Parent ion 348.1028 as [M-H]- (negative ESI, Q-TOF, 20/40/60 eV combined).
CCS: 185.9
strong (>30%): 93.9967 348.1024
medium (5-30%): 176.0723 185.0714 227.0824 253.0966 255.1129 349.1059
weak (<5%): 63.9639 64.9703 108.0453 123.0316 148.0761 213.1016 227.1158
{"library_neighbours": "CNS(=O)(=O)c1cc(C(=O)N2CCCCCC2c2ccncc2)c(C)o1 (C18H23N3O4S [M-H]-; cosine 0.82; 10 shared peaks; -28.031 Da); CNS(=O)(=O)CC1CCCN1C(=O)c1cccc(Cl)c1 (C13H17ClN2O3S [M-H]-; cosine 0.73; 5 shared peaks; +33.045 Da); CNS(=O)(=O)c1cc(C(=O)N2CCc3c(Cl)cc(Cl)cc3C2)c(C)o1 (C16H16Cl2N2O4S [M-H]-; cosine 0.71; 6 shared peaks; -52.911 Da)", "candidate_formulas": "C16H19N3O4S (+1.3 ppm), C15H22F2NO2PS (+6.8 ppm), C20H11N7 (+7.1 ppm); 85 CHNOPSFCl formulas within 10 ppm", "formula": "C16H19N3O4S", "smiles": "CNS(=O)(=O)c1cc(C(=O)N2CCCC2c2ccncc2)c(C)o1"}
